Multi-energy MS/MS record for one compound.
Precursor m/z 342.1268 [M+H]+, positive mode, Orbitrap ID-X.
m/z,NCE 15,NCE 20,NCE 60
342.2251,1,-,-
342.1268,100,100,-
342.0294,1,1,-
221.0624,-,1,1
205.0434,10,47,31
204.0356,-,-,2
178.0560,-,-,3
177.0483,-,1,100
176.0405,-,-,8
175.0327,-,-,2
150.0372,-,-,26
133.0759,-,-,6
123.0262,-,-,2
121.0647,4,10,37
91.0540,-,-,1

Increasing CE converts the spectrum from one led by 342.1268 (C18H20N3O2S+) to one led by 177.0483 (C9H9N2S+).
FRAGMENTS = 205.0434 C10H9N2OS+, 177.0483 C9H9N2S+, 121.0647 C8H9O+
FORMULA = C18H19N3O2S
SMILES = COc1ccc(CNC(=O)c2sc3nc(C)cc(C)c3c2N)cc1
